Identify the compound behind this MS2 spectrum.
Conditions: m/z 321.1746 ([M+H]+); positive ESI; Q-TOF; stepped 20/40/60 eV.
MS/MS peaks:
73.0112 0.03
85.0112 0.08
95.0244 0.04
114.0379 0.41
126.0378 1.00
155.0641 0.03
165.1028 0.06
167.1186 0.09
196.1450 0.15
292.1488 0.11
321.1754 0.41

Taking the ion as [M+H]+, the neutral mass is 321.1746 - 1.0073 = 320.1673 Da.
27 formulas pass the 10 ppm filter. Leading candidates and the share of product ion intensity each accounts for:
C16H24N4OS +0.8 ppm, 100%
C13H25FN4O2S -2.8 ppm, 95%
C14H29N2O2PS -4.4 ppm, 87%
C15H29ClN2OS -5.0 ppm, 82%
C13H28N4OS2 -9.8 ppm, 90%
best_formula=C16H24N4OS ppm_error=+0.8 rdbe=7
My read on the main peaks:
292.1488 C15H22N3OS+, loss of CH3N
196.1450 C10H18N3O+, loss of C6H7NS
167.1186 C9H15N2O+, loss of C7H10N2S
165.1028 C9H13N2O+, loss of C7H12N2S
155.0641 C7H11N2S+, loss of C9H14N2O
126.0378 C6H8NS+, loss of C10H17N3O
114.0379 C5H8NS+, loss of C11H17N3O
95.0244 C4H3N2O+, loss of C12H22N2S
Compound: CCn1nccc1C1OCCC1CNCc1sc(C)nc1C; Formula: C16H24N4OS
